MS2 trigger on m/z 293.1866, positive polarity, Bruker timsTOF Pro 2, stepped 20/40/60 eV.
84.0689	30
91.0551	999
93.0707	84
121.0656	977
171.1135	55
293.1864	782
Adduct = [M+H]+
Formula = C16H24N2O3
Diagnostic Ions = 91.0551 = benzyl/tropylium
Smiles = CCC(C(=O)O)N1CCN(Cc2ccccc2OC)CC1
